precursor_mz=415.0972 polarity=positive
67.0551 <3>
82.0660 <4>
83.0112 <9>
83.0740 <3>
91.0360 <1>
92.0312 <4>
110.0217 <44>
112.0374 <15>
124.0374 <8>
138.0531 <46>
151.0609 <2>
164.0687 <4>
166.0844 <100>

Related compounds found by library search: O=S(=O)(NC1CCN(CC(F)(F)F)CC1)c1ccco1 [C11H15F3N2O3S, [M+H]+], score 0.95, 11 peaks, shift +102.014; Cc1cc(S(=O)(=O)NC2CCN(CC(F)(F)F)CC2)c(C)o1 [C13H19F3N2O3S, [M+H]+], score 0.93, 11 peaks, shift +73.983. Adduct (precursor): [M+H]+. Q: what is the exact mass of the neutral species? 414.0895. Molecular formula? C15H21F3N2O4S2. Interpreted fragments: 166.0844 C7H11F3N+; 138.0531 C5H7F3N+; 124.0374 C4H5F3N+; 112.0374 C3H5F3N+; 110.0217 C3H3F3N+; 92.0312 C3H4F2N+; 83.0112 C2H2F3+; 82.0660 C5H8N+. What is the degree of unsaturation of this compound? 5. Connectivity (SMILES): CS(=O)(=O)c1ccc(NC2CCCN(CC(F)(F)F)C2)c(S(C)(=O)=O)c1. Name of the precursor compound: N-(2,4-dimethanesulfonylphenyl)-1-(2,2,2-trifluoroethyl)piperidin-3-amine. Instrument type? Bruker timsTOF Pro 2. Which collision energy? 60 eV. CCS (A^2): 186.4.
